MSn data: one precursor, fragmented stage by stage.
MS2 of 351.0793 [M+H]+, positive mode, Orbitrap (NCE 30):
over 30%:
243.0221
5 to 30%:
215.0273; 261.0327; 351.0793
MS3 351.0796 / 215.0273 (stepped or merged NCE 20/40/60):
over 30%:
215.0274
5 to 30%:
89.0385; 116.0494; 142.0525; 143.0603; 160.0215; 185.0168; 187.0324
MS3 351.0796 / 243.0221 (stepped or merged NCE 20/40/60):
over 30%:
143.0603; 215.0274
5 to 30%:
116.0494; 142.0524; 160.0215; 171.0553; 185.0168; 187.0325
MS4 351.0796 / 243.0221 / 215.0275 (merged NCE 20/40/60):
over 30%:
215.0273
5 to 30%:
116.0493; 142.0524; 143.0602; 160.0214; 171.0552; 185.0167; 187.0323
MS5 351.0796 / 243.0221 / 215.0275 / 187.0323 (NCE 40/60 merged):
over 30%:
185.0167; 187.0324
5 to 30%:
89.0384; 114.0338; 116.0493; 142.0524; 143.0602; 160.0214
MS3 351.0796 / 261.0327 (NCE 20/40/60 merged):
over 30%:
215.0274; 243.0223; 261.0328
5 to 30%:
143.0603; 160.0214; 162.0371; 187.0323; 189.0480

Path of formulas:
C19H15N2O3S+, minus C8H8O2 gives C11H7N2OS+
C19H15N2O3S+, minus C7H8O gives C12H7N2O2S+, minus CO gives C11H7N2OS+, minus CO gives C10H7N2S+
C19H15N2O3S+, minus C7H6 gives C12H9N2O3S+
Formula	C19H14N2O3S
Smiles	Cc1cccc(OC(=O)c2sc3nc(-c4ccco4)ccc3c2N)c1
Name	3-methylphenyl 3-amino-6-(2-furyl)thieno[2,3-b]pyridine-2-carboxylate
